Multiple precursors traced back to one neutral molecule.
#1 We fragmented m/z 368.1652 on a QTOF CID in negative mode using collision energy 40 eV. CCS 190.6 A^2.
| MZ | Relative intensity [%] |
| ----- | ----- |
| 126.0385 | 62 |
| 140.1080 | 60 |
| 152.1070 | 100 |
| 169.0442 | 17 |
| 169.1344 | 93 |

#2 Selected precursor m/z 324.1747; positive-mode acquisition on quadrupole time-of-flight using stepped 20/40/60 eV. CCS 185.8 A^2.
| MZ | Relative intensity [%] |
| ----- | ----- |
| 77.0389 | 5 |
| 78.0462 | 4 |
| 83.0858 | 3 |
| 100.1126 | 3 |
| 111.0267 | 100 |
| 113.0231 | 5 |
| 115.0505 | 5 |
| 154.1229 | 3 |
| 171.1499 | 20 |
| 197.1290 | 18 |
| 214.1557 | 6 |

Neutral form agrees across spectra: 323.1670 from 368.1652 as [M+HCOO]-; 323.1674 from 324.1747 as [M+H]+.
1. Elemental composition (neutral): C16H25N3O2S
2. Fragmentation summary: from the [M+H]+ precursor, 214.1557 C10H20N3O2+; 197.1290 C10H17N2O2+; 171.1499 C9H19N2O+; 115.0505 C4H7N2O2+; 111.0267 C6H7S+
3. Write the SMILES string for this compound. Cc1ccc(CNC(=O)NCCC(=O)NC2CCCCC2)s1
